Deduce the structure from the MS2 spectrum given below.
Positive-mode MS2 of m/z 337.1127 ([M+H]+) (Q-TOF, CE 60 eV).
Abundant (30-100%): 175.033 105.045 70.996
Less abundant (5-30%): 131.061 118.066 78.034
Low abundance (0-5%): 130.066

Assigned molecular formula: C18H16N4OS. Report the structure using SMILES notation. C1c2ccccc2N(Cc2csc(-c3ccccn3)n2)C1C(N)=O. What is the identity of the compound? (2S)-1-{[2-(pyridin-2-yl)-1,3-thiazol-4-yl]methyl}-2,3-dihydro-1H-indole-2-carboxamide.
